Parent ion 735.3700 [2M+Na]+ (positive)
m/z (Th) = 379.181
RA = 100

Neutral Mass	356.1911
Formula	C18H26F2N2O3
Precursor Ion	C36H52F4N4NaO6+
Instrument	Bruker timsTOF Pro 2
Collision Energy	20 eV
Ccs	267.3
